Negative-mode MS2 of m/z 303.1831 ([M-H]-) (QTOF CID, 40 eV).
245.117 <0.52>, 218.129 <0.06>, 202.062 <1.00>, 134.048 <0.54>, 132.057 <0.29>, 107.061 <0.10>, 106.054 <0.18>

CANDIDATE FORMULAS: C16H24N4O2 (+1.5 ppm), C14H29N2O3P (-4.0 ppm), C11H24F4N4O (+5.8 ppm); 12 CHNOPSFCl formulas within 10 ppm
FORMULA: C16H24N4O2
RDBE: 7
GROUPS: amide, lactam, imidazole
SMILES: CC(C)CC1C(=O)NCCCN1C(=O)c1c[nH]c(C2CC2)n1
